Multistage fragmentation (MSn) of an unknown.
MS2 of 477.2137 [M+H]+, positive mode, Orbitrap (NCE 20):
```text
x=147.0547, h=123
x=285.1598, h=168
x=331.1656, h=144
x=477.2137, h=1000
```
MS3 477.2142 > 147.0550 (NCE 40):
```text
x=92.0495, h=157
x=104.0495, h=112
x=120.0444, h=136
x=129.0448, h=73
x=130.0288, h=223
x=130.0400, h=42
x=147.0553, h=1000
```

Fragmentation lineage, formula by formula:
C26H29N4O5+ -(C18H22N2O4)-> C8H7N2O+
Determine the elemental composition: C26H28N4O5. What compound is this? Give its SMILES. COC(=O)C(CC1(O)c2ccccc2N2C(=O)C(CC(C)C)NC21)n1cnc2ccccc2c1=O.
